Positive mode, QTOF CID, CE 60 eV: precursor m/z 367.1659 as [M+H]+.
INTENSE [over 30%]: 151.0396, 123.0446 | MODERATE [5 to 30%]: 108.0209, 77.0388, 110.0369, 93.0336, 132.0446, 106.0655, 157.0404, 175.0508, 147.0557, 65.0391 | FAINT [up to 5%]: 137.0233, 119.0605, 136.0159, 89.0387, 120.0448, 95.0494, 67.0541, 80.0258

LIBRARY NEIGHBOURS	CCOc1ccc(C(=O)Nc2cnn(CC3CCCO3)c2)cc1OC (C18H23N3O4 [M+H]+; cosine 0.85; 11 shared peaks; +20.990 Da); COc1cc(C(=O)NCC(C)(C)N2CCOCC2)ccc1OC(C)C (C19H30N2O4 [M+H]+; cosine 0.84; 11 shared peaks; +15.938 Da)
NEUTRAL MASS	366.1580
FORMULA	C21H22N2O4
DIAGNOSTIC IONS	77.0388 = phenyl
SMILES	COc1cc(C(=O)Nc2ccc3c(c2)C(=O)NC3)ccc1OC1CCCC1
